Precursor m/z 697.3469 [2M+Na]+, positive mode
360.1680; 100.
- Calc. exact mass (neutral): 337.1790
- Assigned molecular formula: C20H23N3O2
- MS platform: Bruker timsTOF Pro 2
- Collision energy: 40 eV
- CCS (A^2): 267.8
